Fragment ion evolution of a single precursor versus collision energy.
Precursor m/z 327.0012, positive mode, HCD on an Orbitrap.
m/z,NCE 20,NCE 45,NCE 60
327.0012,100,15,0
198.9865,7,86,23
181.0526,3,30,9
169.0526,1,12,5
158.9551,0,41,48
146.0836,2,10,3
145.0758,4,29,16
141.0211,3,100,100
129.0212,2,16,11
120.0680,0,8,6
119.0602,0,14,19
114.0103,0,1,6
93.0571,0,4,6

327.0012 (C12H13BrClN4+) rules the low-energy spectrum, and 141.0211 (C6H6ClN2+) rules the high-energy one.
1. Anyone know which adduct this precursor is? [M+H]+
2. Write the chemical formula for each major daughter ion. 198.9865 C7H8BrN2+, 181.0526 C9H10ClN2+, 169.0526 C8H10ClN2+, 158.9551 C4H4BrN2+, 146.0836 C9H10N2+, 145.0758 C9H9N2+, 141.0211 C6H6ClN2+, 129.0212 C5H6ClN2+
3. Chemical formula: C12H12BrClN4
4. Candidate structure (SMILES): Clc1cnccc1N1CC(Cn2cc(Br)cn2)C1
